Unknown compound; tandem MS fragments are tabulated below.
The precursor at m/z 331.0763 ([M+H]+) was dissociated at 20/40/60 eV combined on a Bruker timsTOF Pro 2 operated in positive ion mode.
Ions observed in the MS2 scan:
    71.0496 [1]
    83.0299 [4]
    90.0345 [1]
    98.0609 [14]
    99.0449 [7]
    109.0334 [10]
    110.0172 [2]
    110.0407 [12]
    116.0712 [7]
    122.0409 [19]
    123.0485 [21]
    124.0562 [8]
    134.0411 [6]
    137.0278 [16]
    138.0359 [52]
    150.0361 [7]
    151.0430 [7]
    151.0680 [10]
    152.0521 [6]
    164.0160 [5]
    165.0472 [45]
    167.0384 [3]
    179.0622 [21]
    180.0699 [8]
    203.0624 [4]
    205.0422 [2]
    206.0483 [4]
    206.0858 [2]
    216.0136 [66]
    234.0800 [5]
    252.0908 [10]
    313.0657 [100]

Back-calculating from [M+H]+, 331.0763 - 1.0073 yields a neutral mass of 330.0690 Da.
Of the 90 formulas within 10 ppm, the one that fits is C13H15FN2O5S (+1.4 ppm, RDBE 7).
Top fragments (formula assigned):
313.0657 C13H14FN2O4S+, loss of water (H2O)
216.0136 C8H7FNO3S+, loss of C5H9NO2
179.0622 C9H8FN2O+, loss of C4H8O4S
138.0359 C7H5FNO+, loss of C6H11NO4S
122.0409 C7H5FN+, loss of C6H11NO5S
Candidate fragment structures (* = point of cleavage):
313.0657 *C(=O)C1CC(NC(=O)c2cc(F)ccc2NS(C)(=O)=O)C1
216.0136 *C(=O)c1cc(F)ccc1NS(C)(=O)=O
ID: CS(=O)(=O)Nc1ccc(F)cc1C(=O)NC1CC(C(=O)O)C1  FORMULA: C13H15FN2O5S
